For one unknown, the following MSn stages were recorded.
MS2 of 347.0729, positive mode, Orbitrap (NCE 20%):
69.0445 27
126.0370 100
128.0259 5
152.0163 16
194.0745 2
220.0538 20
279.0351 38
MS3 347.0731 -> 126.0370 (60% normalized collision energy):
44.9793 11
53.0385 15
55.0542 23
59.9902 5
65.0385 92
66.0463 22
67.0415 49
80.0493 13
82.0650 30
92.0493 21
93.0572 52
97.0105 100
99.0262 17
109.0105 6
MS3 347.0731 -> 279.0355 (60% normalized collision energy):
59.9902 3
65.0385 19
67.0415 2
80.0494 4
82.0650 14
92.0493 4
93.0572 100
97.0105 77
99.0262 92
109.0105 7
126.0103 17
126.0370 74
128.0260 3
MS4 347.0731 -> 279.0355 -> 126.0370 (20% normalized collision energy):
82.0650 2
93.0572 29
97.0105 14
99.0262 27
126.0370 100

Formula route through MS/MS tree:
C16H16ClN4OS+ -(C10H8ClN3O)-> C6H8NS+
C16H16ClN4OS+ -(C3H4N2)-> C13H12ClN2OS+ -(C7H4ClNO)-> C6H8NS+
- Precursor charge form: [M+H]+
- Deduce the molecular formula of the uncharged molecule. C16H15ClN4OS
- Which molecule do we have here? 1-(2-chlorophenyl)-3-[2-(1H-pyrazol-1-yl)-2-(thiophen-3-yl)ethyl]urea
- What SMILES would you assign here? c1(C(CNC(=O)Nc2ccccc2Cl)n2cccn2)ccsc1
